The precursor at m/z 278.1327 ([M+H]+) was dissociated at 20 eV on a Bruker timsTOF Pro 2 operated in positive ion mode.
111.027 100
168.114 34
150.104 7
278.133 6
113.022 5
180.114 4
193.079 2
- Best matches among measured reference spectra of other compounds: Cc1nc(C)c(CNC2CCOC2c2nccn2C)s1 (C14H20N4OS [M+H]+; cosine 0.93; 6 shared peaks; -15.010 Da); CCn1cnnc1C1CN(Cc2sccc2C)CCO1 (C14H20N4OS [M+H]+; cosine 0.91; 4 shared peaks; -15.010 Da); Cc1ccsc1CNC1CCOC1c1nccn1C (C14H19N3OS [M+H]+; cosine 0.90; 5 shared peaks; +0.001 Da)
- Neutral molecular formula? C14H19N3OS
- Present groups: secondary amine; thiophene; imidazole
- Canonical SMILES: Cc1ccc(CNC2CCOC2c2nccn2C)s1
- Structure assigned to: (2S,3S)-2-(1-methyl-1H-imidazol-2-yl)-N-[(5-methylthiophen-2-yl)methyl]oxolan-3-amine
